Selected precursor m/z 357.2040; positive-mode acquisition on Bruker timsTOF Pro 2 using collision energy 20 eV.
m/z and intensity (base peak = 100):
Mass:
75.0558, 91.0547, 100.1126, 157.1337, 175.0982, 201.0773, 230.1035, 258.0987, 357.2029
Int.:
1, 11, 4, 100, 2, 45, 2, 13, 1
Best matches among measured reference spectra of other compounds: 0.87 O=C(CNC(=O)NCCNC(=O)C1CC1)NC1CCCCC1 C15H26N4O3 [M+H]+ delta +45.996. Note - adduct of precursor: [M+H]+. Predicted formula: C18H24N6O2. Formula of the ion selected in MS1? C18H25N6O2+. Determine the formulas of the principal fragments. 258.0987 C12H12N5O2+; 201.0773 C10H9N4O+; 157.1337 C8H17N2O+; 100.1126 C6H14N+; 91.0547 C7H7+. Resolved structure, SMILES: O=C(CNC(=O)Nc1cn(Cc2ccccc2)nn1)NC1CCCCC1.
